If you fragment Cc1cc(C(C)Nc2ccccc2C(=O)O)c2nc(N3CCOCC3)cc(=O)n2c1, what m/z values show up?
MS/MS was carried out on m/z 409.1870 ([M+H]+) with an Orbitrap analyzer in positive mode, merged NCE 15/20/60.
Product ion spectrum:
88.0757	0.157
157.0761	0.293
159.0918	0.055
161.0711	0.051
175.0869	0.181
185.0711	0.363
272.1396	1.000
